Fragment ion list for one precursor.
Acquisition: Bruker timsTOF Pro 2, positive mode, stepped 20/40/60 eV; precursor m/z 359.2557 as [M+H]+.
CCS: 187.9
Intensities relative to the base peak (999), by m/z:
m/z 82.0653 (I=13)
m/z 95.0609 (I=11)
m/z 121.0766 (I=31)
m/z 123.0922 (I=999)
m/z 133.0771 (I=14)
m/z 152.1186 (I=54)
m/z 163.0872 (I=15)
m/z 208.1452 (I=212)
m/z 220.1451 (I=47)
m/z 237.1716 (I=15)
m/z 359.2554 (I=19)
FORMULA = C19H30N6O
SMILES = C(C)N1C(=O)CCC(CNC(C)c2cc(C)n(C)n2)C1c1cnn(C)c1
